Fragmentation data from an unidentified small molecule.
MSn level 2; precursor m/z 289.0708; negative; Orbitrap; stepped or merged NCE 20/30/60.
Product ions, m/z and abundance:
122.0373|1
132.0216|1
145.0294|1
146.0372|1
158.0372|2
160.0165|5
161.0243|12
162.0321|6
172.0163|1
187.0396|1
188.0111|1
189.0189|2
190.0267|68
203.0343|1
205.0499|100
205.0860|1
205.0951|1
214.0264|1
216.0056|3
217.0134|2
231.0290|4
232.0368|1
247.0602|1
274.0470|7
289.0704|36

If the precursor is [M-H]-, then M = 289.0708 + 1.0073 = 290.0781 Da.
Mass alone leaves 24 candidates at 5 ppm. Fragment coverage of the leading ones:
C9H15N4O5P +0.2 ppm, 100%
C7H17F2N4O2PS +1.0 ppm, 100%
C15H14O6 -3.3 ppm, 100%
Tie-break: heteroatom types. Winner C15H14O6 (-3.3 ppm, RDBE 9); runner-up C9H15N4O5P needs more element kinds.
Identify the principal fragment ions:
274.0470 C14H10O6-, loss of a methyl radical (CH3)
205.0499 C11H9O4-, loss of C4H4O2
190.0267 C10H6O4-, loss of C5H7O2
162.0321 C9H6O3-, loss of C6H7O3
161.0243 C9H5O3-, loss of C6H8O3
These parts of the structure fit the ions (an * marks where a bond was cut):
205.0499 *Oc1cc2cc(O)cc(OC)c2c(O)c1*
The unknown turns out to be O8-Demethylfonsecin B; its formula is C15H14O6 and its SMILES is COc1cc(O)cc2cc3c(c(O)c12)C(=O)CC(C)(O)O3.
Positional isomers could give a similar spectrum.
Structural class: Naphthopyrans / Naphthopyranones
